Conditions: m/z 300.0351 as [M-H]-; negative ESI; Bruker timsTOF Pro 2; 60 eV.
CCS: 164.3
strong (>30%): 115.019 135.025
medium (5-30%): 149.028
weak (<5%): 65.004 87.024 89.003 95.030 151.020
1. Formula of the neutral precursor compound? C12H12FNO5S
2. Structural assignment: CC(C(=O)O)N(C)S(=O)(=O)c1cc2cc(F)ccc2o1
